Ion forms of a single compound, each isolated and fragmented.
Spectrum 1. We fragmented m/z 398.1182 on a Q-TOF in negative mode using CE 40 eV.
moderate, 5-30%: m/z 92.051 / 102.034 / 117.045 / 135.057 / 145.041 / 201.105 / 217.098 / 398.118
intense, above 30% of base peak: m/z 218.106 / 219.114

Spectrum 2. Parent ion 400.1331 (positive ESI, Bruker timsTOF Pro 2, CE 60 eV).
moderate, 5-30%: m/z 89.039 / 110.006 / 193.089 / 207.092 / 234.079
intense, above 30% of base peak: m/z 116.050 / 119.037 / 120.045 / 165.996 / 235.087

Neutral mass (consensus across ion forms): 399.1255 from 398.1182 as [M-H]-, 399.1258 from 400.1331 as [M+H]+
{"formula": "C20H21N3O4S", "fragments": "from the [M-H]- precursor, 219.114 C12H15N2O2-; 218.106 C12H14N2O2-; 217.098 C12H13N2O2-; 201.105 C12H13N2O-; 102.034 C7H4N-", "smiles": "N#Cc1ccccc1CS(=O)(=O)Nc1ccccc1C(=O)NCC1CCCO1"}
